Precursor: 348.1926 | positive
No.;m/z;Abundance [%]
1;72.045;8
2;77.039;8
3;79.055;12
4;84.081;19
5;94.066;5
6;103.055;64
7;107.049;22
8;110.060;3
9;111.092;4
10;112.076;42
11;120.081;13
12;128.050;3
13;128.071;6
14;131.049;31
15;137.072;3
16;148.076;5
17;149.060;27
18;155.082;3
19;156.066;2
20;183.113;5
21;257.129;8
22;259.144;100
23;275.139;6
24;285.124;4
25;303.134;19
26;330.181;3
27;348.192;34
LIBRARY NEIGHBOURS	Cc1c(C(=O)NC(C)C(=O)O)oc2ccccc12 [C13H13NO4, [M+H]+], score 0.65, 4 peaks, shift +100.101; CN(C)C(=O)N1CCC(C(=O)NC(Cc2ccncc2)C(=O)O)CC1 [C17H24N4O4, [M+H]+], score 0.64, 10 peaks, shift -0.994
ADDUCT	[M+H]+
FORMULA	C18H25N3O4
SMILES	CN(C)C(=O)N1CCC(C(=O)NCC(C(=O)O)c2ccccc2)CC1
INSTRUMENT	Bruker timsTOF Pro 2
COLLISION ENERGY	20/40/60 eV combined
CCS	180.2
